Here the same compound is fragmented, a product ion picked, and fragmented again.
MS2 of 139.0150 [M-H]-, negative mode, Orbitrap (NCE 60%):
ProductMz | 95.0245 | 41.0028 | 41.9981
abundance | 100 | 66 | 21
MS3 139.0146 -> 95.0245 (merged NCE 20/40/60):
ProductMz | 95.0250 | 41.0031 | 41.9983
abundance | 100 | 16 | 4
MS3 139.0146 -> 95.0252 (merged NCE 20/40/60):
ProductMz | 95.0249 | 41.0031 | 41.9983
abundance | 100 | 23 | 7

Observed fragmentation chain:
C5H3N2O3- -(CO2)-> C4H3N2O-
C5H3N2O3- -(CO2)-> C4H3N2O-
State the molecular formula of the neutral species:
C5H4N2O3
Please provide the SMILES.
O=C(O)c1cnc[nH]c1=O
